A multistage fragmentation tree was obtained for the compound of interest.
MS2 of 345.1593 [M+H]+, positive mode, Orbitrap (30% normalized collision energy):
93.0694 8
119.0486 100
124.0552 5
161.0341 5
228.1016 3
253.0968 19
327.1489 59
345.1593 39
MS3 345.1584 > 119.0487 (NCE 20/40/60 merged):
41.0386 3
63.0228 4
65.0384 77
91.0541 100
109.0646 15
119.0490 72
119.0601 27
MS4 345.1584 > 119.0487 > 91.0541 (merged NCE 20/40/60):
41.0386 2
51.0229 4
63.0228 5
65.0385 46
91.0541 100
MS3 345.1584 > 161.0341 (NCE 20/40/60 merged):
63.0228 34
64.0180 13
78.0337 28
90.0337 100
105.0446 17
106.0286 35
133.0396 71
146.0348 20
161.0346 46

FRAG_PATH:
C22H21N2O2+ -(C14H14N2O)-> C8H7O+ -(CO)-> C7H7+
C22H21N2O2+ -(C14H16)-> C8H5N2O2+
Formula: C22H20N2O2
Smiles: Cc1ccc(C(=O)Nc2cccc(NC(=O)c3ccc(C)cc3)c2)cc1
